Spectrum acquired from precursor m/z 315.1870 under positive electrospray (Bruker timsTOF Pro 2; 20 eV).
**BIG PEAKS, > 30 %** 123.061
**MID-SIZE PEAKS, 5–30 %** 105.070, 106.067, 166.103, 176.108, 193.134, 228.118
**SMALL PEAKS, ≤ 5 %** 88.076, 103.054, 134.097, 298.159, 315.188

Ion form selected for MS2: [M+H]+. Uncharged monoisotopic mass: 314.1794. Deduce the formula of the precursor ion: C19H24FN2O+. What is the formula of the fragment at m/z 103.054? C8H7+. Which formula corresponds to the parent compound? C19H23FN2O. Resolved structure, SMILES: CCN(C(=O)CC(N)c1ccccc1)C(C)c1ccc(F)cc1.
